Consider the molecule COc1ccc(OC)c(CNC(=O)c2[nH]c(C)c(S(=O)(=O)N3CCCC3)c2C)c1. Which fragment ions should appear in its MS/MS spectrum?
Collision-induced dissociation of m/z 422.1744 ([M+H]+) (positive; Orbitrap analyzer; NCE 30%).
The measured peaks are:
mz = 151.075,255.080,83.085,335.099,121.065,123.080,312.095,139.075
Abund = 999,107,62,51,37,35,30,24
